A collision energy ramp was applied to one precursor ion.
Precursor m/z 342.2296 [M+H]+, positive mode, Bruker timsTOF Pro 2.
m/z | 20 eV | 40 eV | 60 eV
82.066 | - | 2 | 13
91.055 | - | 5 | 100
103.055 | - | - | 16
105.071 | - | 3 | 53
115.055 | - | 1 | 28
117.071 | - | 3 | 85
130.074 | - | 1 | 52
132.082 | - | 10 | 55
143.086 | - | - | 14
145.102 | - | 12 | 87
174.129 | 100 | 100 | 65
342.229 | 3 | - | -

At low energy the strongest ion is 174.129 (C12H16N+), but at high energy 91.055 (C7H7+) outgrows it.
{"fragments": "174.129 C12H16N+; 145.102 C11H13+; 143.086 C11H11+; 132.082 C9H10N+; 117.071 C9H9+; 115.055 C9H7+; 105.071 C8H9+; 103.055 C8H7+", "formula": "C19H27N5O", "smiles": "CC1(c2ccccc2)CCN(Cc2nnnn2CC2CCOCC2)C1"}
